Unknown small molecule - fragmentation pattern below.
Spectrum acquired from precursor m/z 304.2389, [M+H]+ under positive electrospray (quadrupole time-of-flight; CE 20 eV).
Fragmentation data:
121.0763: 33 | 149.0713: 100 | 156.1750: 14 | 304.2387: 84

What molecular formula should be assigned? C18H29N3O. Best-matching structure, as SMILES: CCCC1(CCC)CCCN1C(=O)CCc1ccnc(C)n1.
